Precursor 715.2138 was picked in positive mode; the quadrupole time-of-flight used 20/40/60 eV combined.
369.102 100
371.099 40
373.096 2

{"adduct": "[2M+Na]+", "formula": "C15H23ClN2O3S", "precursor_ion": "C30H46Cl2N4NaO6S2+"}
